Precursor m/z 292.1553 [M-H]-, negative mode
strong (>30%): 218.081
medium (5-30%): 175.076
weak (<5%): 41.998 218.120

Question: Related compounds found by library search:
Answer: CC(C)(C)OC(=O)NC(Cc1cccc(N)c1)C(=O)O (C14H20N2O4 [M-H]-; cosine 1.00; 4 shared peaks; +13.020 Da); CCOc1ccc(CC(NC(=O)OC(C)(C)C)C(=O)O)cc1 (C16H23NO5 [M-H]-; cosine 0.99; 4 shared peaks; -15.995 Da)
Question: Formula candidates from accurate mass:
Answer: C16H23NO4 (-0.4 ppm), C11H24ClN5O2 (+2.5 ppm), C10H24N5O3P (+3.1 ppm); 9 CHNOPSFCl formulas within 5 ppm
Question: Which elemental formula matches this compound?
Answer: C16H23NO4
Question: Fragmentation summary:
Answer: 218.081 C12H12NO3-, 175.076 C11H11O2-
Question: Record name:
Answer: Boc-Phe(3,5-Me)-OH
Question: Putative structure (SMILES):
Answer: Cc1cc(C)cc(CC(NC(=O)OC(C)(C)C)C(=O)O)c1
Question: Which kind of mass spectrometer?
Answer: Orbitrap ID-X
Question: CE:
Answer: NCE 15
